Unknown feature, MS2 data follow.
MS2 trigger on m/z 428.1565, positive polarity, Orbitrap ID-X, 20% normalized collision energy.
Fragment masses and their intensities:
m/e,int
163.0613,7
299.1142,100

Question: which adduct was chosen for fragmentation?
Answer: [M+H]+
Question: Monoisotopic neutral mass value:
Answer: 427.1492
Question: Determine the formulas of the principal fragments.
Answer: 163.0613 C7H7N4O+
Question: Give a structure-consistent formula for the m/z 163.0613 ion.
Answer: C7H7N4O+
Question: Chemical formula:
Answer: C20H21N5O6
Question: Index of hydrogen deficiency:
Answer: 13
Question: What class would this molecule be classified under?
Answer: Carboxylic acids and derivatives / Amino acids, peptides, and analogues
Question: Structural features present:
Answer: carboxylic acid, amide, benzene ring, pyrimidine
Question: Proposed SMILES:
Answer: Nc1nc(=O)c2c(CCc3ccc(C(=O)NC(CCC(=O)O)C(=O)O)cc3)c[nH]c2[nH]1
